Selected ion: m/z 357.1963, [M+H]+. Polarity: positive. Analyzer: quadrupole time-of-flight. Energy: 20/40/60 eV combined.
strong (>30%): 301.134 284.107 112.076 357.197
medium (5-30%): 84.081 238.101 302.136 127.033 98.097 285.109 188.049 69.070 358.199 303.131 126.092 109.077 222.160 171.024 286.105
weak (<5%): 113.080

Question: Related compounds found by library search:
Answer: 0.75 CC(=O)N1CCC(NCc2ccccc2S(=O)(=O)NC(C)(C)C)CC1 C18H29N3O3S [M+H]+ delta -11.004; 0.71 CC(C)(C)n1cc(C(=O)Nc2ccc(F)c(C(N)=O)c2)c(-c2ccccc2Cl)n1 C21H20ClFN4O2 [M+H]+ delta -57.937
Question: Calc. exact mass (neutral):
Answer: 356.1882
Question: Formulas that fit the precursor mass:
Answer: C16H34ClO4P (+2.0 ppm), C16H28N4O3S (+2.3 ppm), C13H32N4O3S2 (-7.2 ppm), C16H25FN4O4 (+8.5 ppm), C12H24N10OS (+9.8 ppm); 49 CHNOPSFCl formulas within 10 ppm
Question: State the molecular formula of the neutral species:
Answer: C16H28N4O3S
Question: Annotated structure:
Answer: Cc1nn(CC(=O)N2CCCCC2)c(C)c1S(=O)(=O)NC(C)(C)C
Question: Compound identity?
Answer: N-tert-butyl-3,5-dimethyl-1-[2-oxo-2-(piperidin-1-yl)ethyl]-1H-pyrazole-4-sulfonamide
